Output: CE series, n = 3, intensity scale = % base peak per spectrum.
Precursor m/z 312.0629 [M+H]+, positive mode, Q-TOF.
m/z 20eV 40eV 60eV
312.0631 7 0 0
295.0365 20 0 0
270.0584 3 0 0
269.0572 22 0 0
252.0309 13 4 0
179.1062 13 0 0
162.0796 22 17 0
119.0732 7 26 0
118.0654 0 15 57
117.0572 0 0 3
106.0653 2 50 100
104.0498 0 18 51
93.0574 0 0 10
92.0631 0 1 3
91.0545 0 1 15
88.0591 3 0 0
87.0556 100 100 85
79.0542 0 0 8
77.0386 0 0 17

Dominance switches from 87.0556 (C3H7N2O+) to 106.0653 (C7H8N+) across the collision energy range.
1. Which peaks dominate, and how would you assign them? 295.0365 C10H10F3N2O3S+, 269.0572 C9H12F3N2O2S+, 252.0309 C9H9F3NO2S+, 179.1062 C9H13N3O+, 119.0732 C8H9N+, 118.0654 C8H8N+, 106.0653 C7H8N+, 104.0498 C7H6N+
2. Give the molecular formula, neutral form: C10H12F3N3O3S
3. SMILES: NC(=O)NCCNc1ccccc1S(=O)(=O)C(F)(F)F
